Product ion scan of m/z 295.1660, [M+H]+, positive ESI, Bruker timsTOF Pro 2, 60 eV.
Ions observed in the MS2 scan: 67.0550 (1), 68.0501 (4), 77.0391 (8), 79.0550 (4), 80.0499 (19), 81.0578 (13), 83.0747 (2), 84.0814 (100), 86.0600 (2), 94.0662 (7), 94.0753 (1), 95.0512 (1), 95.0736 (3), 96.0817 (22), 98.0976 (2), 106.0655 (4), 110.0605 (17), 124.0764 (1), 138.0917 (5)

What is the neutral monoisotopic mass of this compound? 294.1580
Elemental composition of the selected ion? C15H23N2O4+
Annotate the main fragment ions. 96.0817 C6H10N+; 84.0814 C5H10N+; 80.0499 C5H6N+
Formula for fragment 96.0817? C6H10N+
Anyone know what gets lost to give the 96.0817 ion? C9H13NO4
Which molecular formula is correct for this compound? C15H22N2O4
Total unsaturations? 6
Please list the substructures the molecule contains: carboxylic acid; amide
Connectivity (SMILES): Cc1noc(C)c1CC(C)C(=O)NC1(C(=O)O)CCCC1
